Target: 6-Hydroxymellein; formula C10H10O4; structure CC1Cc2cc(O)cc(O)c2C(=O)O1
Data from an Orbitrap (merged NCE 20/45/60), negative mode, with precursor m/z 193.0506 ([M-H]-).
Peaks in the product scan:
41.003 124 "C2HO-"; 65.003 41 "C4HO-"; 105.071 87 "C8H9-"; 107.050 101 "C7H7O-"; 131.050 72 "C9H7O-"; 149.060 150 "C9H9O2-"; 175.040 37 "C10H7O3-"; 193.050 1000 "C10H9O4-"
